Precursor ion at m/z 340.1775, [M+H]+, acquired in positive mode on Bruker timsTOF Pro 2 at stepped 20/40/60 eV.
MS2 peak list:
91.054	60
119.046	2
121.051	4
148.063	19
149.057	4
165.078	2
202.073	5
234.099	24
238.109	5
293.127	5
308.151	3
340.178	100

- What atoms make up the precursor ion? C18H22N5O2+
- Which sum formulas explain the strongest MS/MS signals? 238.109 C13H12N5+, 234.099 C10H12N5O2+, 202.073 C9H8N5O+, 148.063 C6H6N5+, 91.054 C7H7+
- Elemental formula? C18H21N5O2
- How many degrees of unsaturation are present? 11
- Detected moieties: methoxy, aniline nitrogen, benzene ring, pyrimidine
- Report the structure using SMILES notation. CCC(Cc1ccccc1)c1nc(-c2cnc(COC)nc2N)no1
